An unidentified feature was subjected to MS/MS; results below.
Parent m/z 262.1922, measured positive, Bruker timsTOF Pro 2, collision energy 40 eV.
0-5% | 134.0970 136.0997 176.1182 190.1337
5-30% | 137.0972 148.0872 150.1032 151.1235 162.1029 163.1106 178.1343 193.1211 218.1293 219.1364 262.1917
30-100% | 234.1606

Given [M+H]+, one obtains M = 262.1922 - 1.0073 = 261.1849 Da.
Candidates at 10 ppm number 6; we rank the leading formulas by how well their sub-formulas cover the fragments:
C15H23N3O +3.1 ppm, 98%
C8H20FN9 +9.0 ppm, 24%
C12H24FN3O2 -1.3 ppm, 2%
Formula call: C15H23N3O | +3.1 ppm | RDBE 6
The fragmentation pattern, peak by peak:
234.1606 C13H20N3O+, loss of ethylene (C2H4)
219.1364 C12H17N3O+, loss of C3H7
178.1343 C10H16N3+, loss of C5H8O
162.1029 C9H12N3+, loss of C6H12O
150.1032 C8H12N3+, loss of C7H12O
Matched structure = 6-methyl-8-[6-(propan-2-yl)pyrimidin-4-yl]-5-oxa-8-azaspiro[3.5]nonane, C15H23N3O, CC1CN(c2cc(C(C)C)ncn2)CC2(CCC2)O1
